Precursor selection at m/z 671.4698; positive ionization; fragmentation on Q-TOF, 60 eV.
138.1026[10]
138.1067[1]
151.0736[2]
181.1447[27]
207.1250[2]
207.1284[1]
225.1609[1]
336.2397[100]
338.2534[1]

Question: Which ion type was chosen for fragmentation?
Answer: [2M+H]+
Question: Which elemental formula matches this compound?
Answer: C17H29N5O2
Question: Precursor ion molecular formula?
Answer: C34H59N10O4+
Question: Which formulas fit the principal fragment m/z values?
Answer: 336.2397 C17H30N5O2+, 181.1447 C9H17N4+, 138.1026 C7H12N3+
Question: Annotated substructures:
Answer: urea
Question: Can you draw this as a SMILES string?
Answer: CC1CC(CNC(=O)N2CCn3c(C(C)C)nnc3C2C)CCO1
